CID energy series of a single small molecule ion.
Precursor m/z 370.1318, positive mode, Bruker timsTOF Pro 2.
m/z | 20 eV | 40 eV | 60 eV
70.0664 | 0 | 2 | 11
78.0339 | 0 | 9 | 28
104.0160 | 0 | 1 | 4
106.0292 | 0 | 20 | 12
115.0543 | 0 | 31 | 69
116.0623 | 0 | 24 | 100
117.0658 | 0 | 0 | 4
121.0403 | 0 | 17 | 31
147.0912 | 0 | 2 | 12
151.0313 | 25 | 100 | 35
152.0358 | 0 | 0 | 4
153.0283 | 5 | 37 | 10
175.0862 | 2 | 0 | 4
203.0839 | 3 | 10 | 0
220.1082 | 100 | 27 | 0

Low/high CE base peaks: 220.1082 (C11H14N3O2+) / 116.0623 (C9H8+).
- Precursor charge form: [M+H]+
- Which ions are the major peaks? 220.1082 C11H14N3O2+, 151.0313 C9H8Cl+, 147.0912 C9H11N2+, 121.0403 C6H5N2O+, 116.0623 C9H8+, 115.0543 C9H7+, 106.0292 C6H4NO+, 78.0339 C5H4N+
- Give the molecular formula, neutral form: C20H20ClN3O2
- What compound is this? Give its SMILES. O=C(NC1CCc2c(Cl)cccc21)c1cccc(C(=O)N2CCCC2)n1
- What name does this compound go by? N-(4-chloro-2,3-dihydro-1H-inden-1-yl)-6-(pyrrolidine-1-carbonyl)pyridine-2-carboxamide
